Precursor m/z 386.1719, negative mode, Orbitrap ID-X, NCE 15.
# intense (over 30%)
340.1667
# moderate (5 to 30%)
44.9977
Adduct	[M+HCOO]-
Neutral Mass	341.1739
Formula	C19H23N3O3
Smiles	COCC(=O)N1CCN(C(=O)c2c[nH]cc2Cc2ccccc2)CC1
